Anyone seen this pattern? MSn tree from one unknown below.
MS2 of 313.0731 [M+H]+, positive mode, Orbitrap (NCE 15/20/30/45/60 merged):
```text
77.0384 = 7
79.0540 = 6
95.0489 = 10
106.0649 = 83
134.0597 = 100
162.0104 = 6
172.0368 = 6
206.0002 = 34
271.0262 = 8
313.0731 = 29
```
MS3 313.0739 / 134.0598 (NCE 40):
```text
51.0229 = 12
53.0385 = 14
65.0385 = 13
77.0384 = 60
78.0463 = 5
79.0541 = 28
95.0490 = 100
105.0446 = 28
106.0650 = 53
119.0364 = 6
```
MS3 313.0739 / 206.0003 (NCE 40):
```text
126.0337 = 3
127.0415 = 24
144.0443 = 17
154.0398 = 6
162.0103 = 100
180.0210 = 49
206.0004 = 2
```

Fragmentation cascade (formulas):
C17H14ClN2O2+, minus C9H6ClNO gives C8H8NO+
C17H14ClN2O2+, minus C7H9N gives C10H5ClNO2+
Molecular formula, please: C17H13ClN2O2. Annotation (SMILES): CN(C(=O)Oc1ccc(Cl)c2cccnc12)c1ccccc1.
